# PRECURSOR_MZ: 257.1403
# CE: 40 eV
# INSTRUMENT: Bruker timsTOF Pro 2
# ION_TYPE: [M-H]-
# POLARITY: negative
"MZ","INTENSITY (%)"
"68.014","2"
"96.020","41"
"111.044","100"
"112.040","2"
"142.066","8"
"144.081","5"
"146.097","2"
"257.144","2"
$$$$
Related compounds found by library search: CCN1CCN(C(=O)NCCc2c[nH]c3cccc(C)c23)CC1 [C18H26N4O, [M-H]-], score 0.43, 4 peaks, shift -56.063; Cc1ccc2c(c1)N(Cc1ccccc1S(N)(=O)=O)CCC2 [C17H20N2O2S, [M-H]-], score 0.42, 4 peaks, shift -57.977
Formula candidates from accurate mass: C14H26S2 (-0.1 ppm), C14H18N4O (-1.9 ppm), C9H18F4N4 (+3.2 ppm), C13H22O5 (+3.3 ppm), C11H19FN4O2 (-6.3 ppm); 10 CHNOPSFCl formulas within 10 ppm
What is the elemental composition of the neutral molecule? C14H18N4O
Which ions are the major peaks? 144.081 C10H10N-, 142.066 C10H8N-, 111.044 C4H5N3O-, 96.020 C3H2N3O-
Compound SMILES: Cc1ccc2c(c1)CCCN2Cc1nn(C)c(=O)[nH]1
